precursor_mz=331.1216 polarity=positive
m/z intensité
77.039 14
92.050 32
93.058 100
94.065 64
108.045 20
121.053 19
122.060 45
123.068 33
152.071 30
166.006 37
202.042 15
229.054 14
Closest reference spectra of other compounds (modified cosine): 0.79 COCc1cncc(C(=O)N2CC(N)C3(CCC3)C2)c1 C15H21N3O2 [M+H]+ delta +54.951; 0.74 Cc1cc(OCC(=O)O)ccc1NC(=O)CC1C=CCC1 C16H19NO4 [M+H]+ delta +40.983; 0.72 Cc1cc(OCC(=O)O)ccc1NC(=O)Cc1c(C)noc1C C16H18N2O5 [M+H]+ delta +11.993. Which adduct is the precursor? [M+H]+. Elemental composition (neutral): C18H19ClN2O2. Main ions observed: 122.060 C7H8NO+, 94.065 C6H8N+, 93.058 C6H7N+. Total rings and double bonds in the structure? 10. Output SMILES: COCc1cncc(C(=O)N2CCCCc3cc(Cl)ccc32)c1. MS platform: Bruker timsTOF Pro 2. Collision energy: 60 eV.
